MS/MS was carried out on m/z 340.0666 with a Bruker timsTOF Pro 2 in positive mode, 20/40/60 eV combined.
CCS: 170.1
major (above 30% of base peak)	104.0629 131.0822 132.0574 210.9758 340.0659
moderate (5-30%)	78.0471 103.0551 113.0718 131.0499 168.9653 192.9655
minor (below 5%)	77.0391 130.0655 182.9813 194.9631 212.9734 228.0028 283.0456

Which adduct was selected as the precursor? [M+H]+
Neutral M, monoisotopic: 339.0582
Any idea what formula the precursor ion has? C14H19BrN3O2+
Which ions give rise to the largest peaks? 210.9758 C9H8BrO+; 168.9653 C7H6Br+; 104.0629 C8H8+
What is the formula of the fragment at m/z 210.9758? C9H8BrO+
Seeing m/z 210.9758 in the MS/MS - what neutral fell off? C5H11N3O
Neutral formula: C14H18BrN3O2
What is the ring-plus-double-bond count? 7
What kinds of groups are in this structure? amide, urea, benzene ring, aryl bromide
Structure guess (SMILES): C1C(NC(=O)NC)CN1C(=O)c1cc(Br)ccc1CC
